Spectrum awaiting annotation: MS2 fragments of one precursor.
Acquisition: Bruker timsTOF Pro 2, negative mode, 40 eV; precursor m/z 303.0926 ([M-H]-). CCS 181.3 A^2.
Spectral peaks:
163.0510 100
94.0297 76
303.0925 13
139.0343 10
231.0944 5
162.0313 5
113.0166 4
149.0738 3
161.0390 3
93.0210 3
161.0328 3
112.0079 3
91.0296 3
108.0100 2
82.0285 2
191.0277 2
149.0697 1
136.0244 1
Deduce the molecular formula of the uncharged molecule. C14H16N4O2S. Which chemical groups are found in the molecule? amide; aniline nitrogen; pyridine; piperazine; thiazole. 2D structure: Cc1csc(N2CCN(C(=O)c3cc[nH]c(=O)c3)CC2)n1.
